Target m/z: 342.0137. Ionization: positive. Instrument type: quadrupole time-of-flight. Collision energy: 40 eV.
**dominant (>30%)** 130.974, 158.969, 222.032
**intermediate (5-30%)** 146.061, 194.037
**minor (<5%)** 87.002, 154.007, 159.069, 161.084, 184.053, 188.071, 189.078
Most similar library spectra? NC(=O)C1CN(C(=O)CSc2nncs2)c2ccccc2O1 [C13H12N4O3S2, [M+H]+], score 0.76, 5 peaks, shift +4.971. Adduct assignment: [M+H]+. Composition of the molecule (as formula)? C13H12ClN3O2S2. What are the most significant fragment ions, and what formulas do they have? 222.032 C11H9ClNO2+, 158.969 C4H3N2OS2+, 130.974 C3H3N2S2+. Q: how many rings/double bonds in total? 9. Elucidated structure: CC1CN(C(=O)CSc2nncs2)c2cccc(Cl)c2O1.
